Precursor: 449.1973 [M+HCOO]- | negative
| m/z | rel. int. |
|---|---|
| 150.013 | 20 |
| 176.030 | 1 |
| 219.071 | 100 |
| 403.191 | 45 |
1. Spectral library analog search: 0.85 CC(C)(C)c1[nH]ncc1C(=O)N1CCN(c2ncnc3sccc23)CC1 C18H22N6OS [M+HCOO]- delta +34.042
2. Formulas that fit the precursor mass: C19H28N6O2S (-0.9 ppm), C19H25F5N4 (-2.1 ppm), C17H35Cl2FN2O3 (-4.4 ppm), C18H35ClF2O3S (+6.8 ppm), C14H25F5N6O2 (+7.9 ppm); 106 CHNOPSFCl formulas within 10 ppm
3. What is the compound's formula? C19H28N6O2S
4. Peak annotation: 403.191 C19H27N6O2S-; 219.071 C10H11N4S-; 150.013 C6H4N3S-
5. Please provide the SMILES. c12ccsc1ncnc2N1CCN(C(=O)NC(CC(C)C)C(=O)N(C)C)CC1
6. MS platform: Bruker timsTOF Pro 2
7. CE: 20/40/60 eV combined
8. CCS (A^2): 209.8
